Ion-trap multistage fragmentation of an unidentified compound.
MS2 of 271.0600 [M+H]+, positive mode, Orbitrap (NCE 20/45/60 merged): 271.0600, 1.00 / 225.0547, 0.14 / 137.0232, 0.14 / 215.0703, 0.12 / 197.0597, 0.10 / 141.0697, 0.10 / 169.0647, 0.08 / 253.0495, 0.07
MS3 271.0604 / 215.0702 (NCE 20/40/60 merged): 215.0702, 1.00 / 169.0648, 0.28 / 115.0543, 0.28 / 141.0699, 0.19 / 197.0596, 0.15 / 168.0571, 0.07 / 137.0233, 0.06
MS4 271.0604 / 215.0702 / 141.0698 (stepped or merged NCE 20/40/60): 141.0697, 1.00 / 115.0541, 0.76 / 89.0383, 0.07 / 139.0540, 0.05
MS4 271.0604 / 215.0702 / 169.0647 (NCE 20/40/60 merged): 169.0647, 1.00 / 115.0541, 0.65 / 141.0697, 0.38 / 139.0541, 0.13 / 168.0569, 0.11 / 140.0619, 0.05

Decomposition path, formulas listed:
C15H11O5+, minus C2O2 gives C13H11O3+, minus CH2O2 gives C12H9O+
1. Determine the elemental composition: C15H10O5
2. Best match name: 3',4',7-Trihydroxyisoflavone
3. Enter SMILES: c1cc2c(=O)c(-c3ccc(O)c(O)c3)coc2cc1O
